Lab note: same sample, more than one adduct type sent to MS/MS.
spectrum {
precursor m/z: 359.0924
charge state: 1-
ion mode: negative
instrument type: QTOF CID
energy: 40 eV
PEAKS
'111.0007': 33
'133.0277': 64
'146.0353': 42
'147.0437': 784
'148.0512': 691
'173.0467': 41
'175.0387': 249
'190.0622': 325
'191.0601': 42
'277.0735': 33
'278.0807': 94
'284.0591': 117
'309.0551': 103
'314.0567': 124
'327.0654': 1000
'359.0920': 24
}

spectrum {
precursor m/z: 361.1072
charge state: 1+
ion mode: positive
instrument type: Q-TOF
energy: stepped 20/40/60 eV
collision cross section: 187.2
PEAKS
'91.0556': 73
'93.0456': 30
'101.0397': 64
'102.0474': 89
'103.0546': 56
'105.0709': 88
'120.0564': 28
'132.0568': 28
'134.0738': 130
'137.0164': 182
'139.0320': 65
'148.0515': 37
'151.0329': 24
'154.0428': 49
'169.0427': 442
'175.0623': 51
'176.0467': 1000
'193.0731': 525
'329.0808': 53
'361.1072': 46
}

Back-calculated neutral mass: 360.0997 from 359.0924 as [M-H]-; 360.0999 from 361.1072 as [M+H]+.
1. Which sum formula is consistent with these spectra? C17H17ClN4O3
2. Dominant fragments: from the [M+H]+ precursor, 169.0427 C9H10ClO+, 137.0164 C8H6Cl+, 105.0709 C8H9+, 102.0474 C8H6+, 91.0556 C7H7+
3. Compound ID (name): N-[1-(4-chlorophenyl)-2-methoxyethyl]-4-hydroxy-1-methyl-1H-pyrazolo[3,4-b]pyridine-5-carboxamide
4. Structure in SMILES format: COCC(NC(=O)c1cnc2c(cnn2C)c1O)c1ccc(Cl)cc1
